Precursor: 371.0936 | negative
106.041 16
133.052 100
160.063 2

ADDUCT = [M-H]-
CANDIDATE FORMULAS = C16H16N6O3S (+1.1 ppm), C14H26FO4PS2 (+3.9 ppm), C20H18ClFN2O2 (-8.6 ppm), C13H17ClF4N4O2 (+8.8 ppm); 143 CHNOPSFCl formulas within 10 ppm
FORMULA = C16H16N6O3S
SMILES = CS(=O)(=O)c1ccc(CNC(=O)Nc2cccnc2-n2cncn2)cc1
INSTRUMENT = Bruker timsTOF Pro 2
COLLISION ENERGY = 60 eV
CCS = 182.8
